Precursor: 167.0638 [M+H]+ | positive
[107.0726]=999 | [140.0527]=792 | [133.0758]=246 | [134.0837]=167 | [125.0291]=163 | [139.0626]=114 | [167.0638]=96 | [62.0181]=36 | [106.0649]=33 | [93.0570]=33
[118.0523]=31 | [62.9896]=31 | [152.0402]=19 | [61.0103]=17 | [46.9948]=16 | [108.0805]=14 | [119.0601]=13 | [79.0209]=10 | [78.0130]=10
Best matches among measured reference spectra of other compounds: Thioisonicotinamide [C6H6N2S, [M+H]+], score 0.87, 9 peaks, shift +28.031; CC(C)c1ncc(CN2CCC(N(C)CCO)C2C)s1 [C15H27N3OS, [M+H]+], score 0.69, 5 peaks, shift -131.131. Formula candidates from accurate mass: C8H10N2S (+0.3 ppm), C7H12ClFO (+2.7 ppm), C6H12FO2P (+3.8 ppm). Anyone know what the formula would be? C8H10N2S. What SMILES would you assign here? CCc1cc(C(=N)S)ccn1. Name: ethionamide. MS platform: Orbitrap ID-X. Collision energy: NCE 45%.
